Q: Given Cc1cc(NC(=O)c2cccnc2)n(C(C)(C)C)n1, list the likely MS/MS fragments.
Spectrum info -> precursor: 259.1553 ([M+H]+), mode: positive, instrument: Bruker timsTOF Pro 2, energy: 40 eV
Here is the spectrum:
strong (>30%): 106.028 [C6H4NO+] 185.081
medium (5-30%): 78.033 [C5H4N+] 105.046 [C6H5N2+] 124.053 [C5H6N3O+]
weak (<5%): 80.051 [C5H6N+] 159.054 186.069 [C10H8N3O+] 203.092
